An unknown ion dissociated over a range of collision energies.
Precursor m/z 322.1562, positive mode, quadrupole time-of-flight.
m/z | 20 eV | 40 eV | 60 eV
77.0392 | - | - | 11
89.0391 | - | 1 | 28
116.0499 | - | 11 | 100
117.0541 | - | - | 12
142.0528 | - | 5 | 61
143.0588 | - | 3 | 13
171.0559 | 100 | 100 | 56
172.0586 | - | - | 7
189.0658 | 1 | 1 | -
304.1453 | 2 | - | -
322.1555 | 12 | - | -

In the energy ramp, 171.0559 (C10H7N2O+) starts as the base peak and 116.0499 (C8H6N+) ends as it.
1. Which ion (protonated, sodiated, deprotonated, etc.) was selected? [M+H]+
2. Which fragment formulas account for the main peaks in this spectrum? 171.0559 C10H7N2O+, 142.0528 C9H6N2+, 116.0499 C8H6N+, 89.0391 C7H5+, 77.0392 C6H5+
3. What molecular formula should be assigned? C19H19N3O2
4. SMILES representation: COc1cc(NC(=O)c2ccn(-c3ccccc3)n2)c(C)cc1C
